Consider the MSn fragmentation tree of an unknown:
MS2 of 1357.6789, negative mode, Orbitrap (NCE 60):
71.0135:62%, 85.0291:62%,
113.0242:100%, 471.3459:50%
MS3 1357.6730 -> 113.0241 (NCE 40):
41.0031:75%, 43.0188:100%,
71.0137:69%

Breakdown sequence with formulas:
C67H105O28- -(C62H100O25)-> C5H5O3-
adduct	[M-H]-
formula	C67H106O28
smiles	C=CC(C)(O)CCC=C(C)C(=O)OC1CC2(C(=O)O)CCC3(C)C(=CCC4C5(C)CCC(OC6OC(COC7OCC(O)C(O)C7O)C(O)C(OC7OCC(O)C(O)C7O)C6OC6OC(CO)C(O)C(O)C6OC6OCC(O)C(O)C6O)C(C)(C)C5CCC43C)C2CC1(C)C
